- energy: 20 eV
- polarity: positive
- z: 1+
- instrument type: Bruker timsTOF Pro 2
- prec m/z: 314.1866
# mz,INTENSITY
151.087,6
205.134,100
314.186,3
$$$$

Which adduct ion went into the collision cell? [M+H]+
Candidate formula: C18H23N3O2
Can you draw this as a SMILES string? COc1cccc(CN2CCC(Oc3ncccc3C)CC2)n1
